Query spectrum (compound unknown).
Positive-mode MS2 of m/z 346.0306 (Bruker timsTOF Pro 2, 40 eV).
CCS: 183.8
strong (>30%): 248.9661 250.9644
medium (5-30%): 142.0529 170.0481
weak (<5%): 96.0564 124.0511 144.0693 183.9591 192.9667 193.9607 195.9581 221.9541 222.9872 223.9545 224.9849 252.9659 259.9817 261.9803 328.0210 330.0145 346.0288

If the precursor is [M+H]+, then M = 346.0306 - 1.0073 = 345.0233 Da.
The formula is C14H12BrN5O (+2.3 ppm, RDBE 11).
Which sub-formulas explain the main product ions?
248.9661 C10H6BrN2O+, loss of C4H7N3
170.0481 C8H4N5+, loss of C6H9BrO
144.0693 C9H8N2+, loss of C5H5BrN3O
142.0529 C9H6N2+, loss of C5H7BrN3O
Substructure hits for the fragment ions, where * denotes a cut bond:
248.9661 *C(=O)c1cnn(-c2ccc(Br)cc2)c1
144.0693 *c1ccc(-n2cc(*)cn2)cc1
142.0529 *c1ccc(-n2cc(*)cn2)cc1
We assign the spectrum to 1-(4-bromophenyl)-N-(1-methyl-1H-pyrazol-4-yl)-1H-pyrazole-4-carboxamide, formula C14H12BrN5O, SMILES Cn1cc(NC(=O)c2cnn(-c3ccc(Br)cc3)c2)cn1.
